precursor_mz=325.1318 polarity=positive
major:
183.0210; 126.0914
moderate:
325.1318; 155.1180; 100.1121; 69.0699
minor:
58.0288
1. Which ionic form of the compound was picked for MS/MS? [M+H]+
2. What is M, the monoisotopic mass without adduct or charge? 324.1241
3. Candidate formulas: C16H21ClN2O3 (+1.4 ppm), C8H19F3N4O6 (-3.5 ppm), C12H14F2N8O (-4.1 ppm); 24 CHNOPSFCl formulas within 5 ppm
4. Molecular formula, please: C16H21ClN2O3
5. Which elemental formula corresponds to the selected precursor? C16H22ClN2O3+
6. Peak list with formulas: 183.0210 C9H8ClO2+; 155.1180 C8H15N2O+; 126.0914 C7H12NO+; 100.1121 C6H14N+; 69.0699 C5H9+
7. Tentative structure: CN(C(=O)NCc1cc(Cl)c2c(c1)OCCO2)C1CCCC1
8. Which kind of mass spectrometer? Orbitrap ID-X
9. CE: 20% (normalized)
